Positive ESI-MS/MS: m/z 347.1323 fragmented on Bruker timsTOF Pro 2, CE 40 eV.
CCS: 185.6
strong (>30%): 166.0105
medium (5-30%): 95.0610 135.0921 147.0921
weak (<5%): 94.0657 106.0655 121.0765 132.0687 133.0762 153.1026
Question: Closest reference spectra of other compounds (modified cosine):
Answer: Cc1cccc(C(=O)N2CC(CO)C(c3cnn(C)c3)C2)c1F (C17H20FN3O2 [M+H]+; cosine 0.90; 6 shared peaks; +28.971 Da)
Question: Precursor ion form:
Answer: [M+H]+
Question: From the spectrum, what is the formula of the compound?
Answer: C17H16F2N4O2
Question: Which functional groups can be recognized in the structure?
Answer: amide, alcohol, nitrile, benzene ring, pyrrolidine, pyrazole, aryl fluoride
Question: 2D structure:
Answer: Cn1cc(C2CN(C(=O)c3c(F)cc(C#N)cc3F)CC2CO)cn1
Question: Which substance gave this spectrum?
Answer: 3,5-difluoro-4-[(3S,4R)-3-(hydroxymethyl)-4-(1-methyl-1H-pyrazol-4-yl)pyrrolidine-1-carbonyl]benzonitrile
